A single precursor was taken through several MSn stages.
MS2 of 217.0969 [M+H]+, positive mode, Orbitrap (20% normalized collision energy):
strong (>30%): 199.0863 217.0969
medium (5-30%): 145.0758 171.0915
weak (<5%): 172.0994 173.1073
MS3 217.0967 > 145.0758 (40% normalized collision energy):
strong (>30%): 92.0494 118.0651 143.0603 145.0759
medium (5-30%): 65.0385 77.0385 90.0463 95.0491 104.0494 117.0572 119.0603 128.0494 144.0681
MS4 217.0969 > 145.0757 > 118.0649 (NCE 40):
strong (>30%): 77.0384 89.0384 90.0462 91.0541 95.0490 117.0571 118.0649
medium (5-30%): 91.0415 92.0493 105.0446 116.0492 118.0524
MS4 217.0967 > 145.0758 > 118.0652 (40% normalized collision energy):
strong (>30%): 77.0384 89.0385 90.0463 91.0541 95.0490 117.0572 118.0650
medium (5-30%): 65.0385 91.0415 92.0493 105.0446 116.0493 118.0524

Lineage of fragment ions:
C12H13N2O2+ -(C3H4O2)-> C9H9N2+ -(CHN)-> C8H8N+
C12H13N2O2+ -(C3H4O2)-> C9H9N2+ -(CHN)-> C8H8N+
{"formula": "C12H12N2O2", "smiles": "CC(Cc1cnc2ccccc2n1)C(=O)O"}
